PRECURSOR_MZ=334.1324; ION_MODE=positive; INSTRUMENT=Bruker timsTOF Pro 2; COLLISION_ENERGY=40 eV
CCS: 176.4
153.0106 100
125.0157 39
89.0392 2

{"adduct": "[M+H]+", "formula": "C17H20ClN3O2", "diagnostic_ions": "125.0157 = chlorobenzyl", "smiles": "Cc1nc(CC2CCCN(C(=O)c3cccc(Cl)c3C)C2)no1"}
